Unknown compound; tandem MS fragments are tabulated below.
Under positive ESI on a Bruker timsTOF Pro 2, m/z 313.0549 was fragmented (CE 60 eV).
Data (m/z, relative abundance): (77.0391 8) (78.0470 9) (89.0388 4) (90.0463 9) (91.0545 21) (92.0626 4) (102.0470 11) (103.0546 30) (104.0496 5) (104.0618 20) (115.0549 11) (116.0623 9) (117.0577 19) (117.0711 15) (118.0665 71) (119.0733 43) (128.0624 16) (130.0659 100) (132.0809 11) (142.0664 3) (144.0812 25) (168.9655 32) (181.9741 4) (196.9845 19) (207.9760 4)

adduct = [M+H]+
neutral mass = 312.0473
precursor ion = C13H18BrN2O2+
fragments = 168.9655 C7H6Br+, 130.0659 C9H8N+, 103.0546 C8H7+
diagnostic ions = 91.0545 = benzyl/tropylium
formula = C13H17BrN2O2
rdbe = 6
groups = urea; benzene ring; morpholine; aryl bromide
smiles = CCNC(=O)N1CCOC(c2cccc(Br)c2)C1
